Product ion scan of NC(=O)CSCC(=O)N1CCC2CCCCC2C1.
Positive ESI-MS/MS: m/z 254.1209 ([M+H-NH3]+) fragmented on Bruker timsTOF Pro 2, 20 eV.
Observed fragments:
strong (>30%): 226.1265 [C12H20NOS+]
medium (5-30%): 254.1208 [C13H20NO2S+] 152.1442 [C10H18N+] 138.1285 [C9H16N+]
